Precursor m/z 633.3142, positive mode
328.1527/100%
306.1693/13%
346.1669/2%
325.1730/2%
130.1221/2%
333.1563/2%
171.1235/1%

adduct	[2M+Na]+
formula	C17H23NO4
groups	ester, amide, methoxy, benzene ring, pyrrolidine
smiles	CCOCC1CCN(C(=O)Cc2ccc(C(=O)OC)cc2)C1
instrument	Bruker timsTOF Pro 2
collision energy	40 eV
ccs	294.5
